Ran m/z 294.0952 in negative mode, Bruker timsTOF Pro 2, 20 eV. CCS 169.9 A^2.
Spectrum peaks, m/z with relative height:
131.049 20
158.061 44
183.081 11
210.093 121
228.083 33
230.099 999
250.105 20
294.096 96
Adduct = [M-H]-
Precursor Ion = C15H14F2NO3-
Formula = C15H15F2NO3
Rdbe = 8
Smiles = C1(C(=O)O)CCN(Cc2coc3ccccc23)CC1(F)F
